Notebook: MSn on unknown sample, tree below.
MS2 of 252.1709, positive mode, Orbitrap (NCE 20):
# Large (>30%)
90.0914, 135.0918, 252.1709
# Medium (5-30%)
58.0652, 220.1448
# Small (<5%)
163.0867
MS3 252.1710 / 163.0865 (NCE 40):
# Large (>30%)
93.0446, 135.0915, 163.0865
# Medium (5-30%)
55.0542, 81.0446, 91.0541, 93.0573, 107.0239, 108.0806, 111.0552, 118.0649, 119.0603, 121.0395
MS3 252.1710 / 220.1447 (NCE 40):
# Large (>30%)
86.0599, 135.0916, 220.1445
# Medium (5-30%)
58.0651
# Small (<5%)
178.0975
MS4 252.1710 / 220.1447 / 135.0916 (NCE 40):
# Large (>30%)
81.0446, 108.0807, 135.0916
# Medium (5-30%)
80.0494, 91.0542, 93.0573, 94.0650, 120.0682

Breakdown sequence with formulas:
C13H22N3O2+, minus C4H11NO gives C9H11N2O+
C13H22N3O2+, minus CH4O gives C12H18N3O+, minus C4H7NO gives C8H11N2+
{"adduct": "[M+H]+", "formula": "C13H21N3O2", "smiles": "COCCN(C)C(=O)C1CC(C)Cc2cn[nH]c21"}
